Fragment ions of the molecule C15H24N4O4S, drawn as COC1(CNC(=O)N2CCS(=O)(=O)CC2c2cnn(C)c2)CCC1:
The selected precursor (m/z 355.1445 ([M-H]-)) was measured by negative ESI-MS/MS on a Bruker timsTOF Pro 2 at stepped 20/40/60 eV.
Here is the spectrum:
+++ (30-100%)	214.0650 [C8H12N3O2S-]
++ (5-30%)	122.0736 [C6H8N3-], 95.0614 [C5H7N2-], 81.0457 [C4H5N2-], 63.9633 [O2S-]
+ (0-5%)	263.1541, 263.1481
